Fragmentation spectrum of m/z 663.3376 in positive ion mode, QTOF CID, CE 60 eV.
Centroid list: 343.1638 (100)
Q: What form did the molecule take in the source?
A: [2M+Na]+
Q: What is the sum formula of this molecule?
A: C17H24N2O4
Q: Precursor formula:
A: C34H48N4NaO8+
